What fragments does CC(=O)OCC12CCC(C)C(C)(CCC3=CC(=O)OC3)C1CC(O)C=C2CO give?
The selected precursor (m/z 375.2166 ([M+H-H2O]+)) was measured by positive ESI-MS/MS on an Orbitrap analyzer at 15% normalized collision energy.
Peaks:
moz = np.array([145.1002, 205.1218, 251.1788, 269.1893, 279.1735, 297.1850, 315.1953])
i = np.array([5, 5, 4, 6, 5, 36, 100])
assignment = ["C11H13+", "C13H17O2+", "C19H23+", "C19H25O+", "C20H23O+", "C20H25O2+", "C20H27O3+"]
